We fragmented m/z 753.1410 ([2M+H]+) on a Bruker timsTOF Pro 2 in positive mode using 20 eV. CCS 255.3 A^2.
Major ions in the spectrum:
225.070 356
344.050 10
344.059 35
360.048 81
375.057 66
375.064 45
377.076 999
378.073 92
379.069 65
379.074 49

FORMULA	C16H16N4O3S2
FRAGMENTS	225.070 C10H13N2O2S+
SMILES	c1c(S(N)(=O)=O)ccc2c1CC(C)N2Cc1nc(-c2cccs2)no1
